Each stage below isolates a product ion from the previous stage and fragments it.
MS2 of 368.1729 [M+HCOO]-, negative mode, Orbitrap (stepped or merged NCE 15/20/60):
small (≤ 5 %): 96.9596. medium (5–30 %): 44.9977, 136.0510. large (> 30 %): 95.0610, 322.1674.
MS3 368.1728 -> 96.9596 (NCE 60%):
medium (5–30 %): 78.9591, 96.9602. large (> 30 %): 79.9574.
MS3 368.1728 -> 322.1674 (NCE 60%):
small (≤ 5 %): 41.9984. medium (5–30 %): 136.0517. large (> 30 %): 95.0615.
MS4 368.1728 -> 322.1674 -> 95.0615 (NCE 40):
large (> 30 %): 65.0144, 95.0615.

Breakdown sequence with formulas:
C19H22N5O3- -(CH2O2)-> C18H20N5O- -(C13H13N3O)-> C5H7N2-
What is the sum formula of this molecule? C18H21N5O. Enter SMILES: Cc1cc(C)n(Cc2cccc(C(=O)Nc3c(C)n[nH]c3C)c2)n1.
